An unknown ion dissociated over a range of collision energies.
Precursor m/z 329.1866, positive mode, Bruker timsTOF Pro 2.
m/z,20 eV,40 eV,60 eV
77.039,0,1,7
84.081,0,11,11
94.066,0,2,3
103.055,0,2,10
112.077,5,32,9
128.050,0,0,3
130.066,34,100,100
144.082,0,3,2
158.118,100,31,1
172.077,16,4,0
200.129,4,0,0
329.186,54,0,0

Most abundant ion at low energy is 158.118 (C8H16NO2+); at high energy it is 130.066 (C9H8N+).
adduct	[M+H]+
fragments	172.077 C11H10NO+, 158.118 C8H16NO2+, 130.066 C9H8N+, 112.077 C6H10NO+, 103.055 C8H7+, 84.081 C5H10N+
formula	C19H24N2O3
smiles	CCOC(=O)C1CCN(C(=O)CCc2c[nH]c3ccccc23)CC1
